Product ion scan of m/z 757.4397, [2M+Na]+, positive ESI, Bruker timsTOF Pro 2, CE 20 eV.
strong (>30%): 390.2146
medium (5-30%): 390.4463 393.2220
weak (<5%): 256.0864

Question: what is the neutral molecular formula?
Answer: C22H29N3O2
Question: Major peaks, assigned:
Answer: 390.2146 C22H29N3NaO2+
Question: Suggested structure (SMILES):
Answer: CCC(=O)N1CCCC(C(=O)Nc2c(C(C)C)c(C)nc3ccccc23)C1
Question: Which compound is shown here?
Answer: N-[2-methyl-3-(propan-2-yl)quinolin-4-yl]-1-propanoylpiperidine-3-carboxamide
